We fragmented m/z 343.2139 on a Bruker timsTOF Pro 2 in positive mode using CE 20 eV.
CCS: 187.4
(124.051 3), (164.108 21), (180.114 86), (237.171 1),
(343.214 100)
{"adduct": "[M+H]+", "candidate_formulas": "C19H26N4O2 (+3.1 ppm), C15H31FO7 (+3.6 ppm), C14H32FN2O4P (-5.1 ppm); 32 CHNOPSFCl formulas within 10 ppm", "formula": "C19H26N4O2", "groups": "urea; benzene ring; pyrazole", "smiles": "CCCCn1ncc(NC(=O)N2Cc3ccccc3OCC2C)c1C"}
